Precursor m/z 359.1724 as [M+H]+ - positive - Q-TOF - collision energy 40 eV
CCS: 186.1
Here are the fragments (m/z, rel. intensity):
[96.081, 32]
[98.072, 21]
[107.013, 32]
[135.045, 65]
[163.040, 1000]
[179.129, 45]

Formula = C18H22N4O4
Groups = amide, alcohol, benzene ring, piperidine
Smiles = Cn1cnnc1CC1(O)CCCN(C(=O)c2ccc3c(c2)OCCO3)C1
